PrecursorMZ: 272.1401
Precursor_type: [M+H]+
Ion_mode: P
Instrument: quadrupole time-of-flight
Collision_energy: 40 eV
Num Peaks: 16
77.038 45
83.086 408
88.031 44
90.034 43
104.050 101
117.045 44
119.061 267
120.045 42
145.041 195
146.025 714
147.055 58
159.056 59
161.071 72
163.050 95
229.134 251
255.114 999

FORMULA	C15H17N3O2
PRECURSOR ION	C15H18N3O2+
NEUTRAL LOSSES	H3N (ammonia) to 255.114; CHNO (isocyanic acid) to 229.134
DIAGNOSTIC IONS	77.038 = phenyl
SMILES	NC(=O)c1ccc(-c2noc(CC3CCCC3)n2)cc1
NAME	4-[5-(cyclopentylmethyl)-1,2,4-oxadiazol-3-yl]benzamide
